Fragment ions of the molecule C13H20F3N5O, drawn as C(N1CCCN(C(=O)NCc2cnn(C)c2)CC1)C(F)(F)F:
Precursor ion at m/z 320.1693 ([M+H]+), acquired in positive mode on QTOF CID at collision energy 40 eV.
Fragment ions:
peak 95.061 100 | peak 181.059 25 [C6H8F3N2O+] | peak 140.069 21 [C5H9F3N+] | peak 183.111 20 [C7H14F3N2+] | peak 83.061 17 [C4H7N2+] | peak 138.067 16 [C6H8N3O+] | peak 155.078 8 [C5H10F3N2+] | peak 126.053 8 [C4H7F3N+] | peak 209.089 5 [C8H12F3N2O+] | peak 112.038 4 [C3H5F3N+] |
peak 181.094 4 [C7H12F3N2+] | peak 180.088 2
